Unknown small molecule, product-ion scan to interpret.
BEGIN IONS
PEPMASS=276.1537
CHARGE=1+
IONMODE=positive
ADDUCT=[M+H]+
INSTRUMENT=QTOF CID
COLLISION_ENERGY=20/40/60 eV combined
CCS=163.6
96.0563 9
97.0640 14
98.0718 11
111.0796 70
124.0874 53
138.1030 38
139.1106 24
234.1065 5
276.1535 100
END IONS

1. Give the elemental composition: C15H21N3S
2. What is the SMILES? CCCn1c(C)nnc1CSc1cc(C)ccc1C
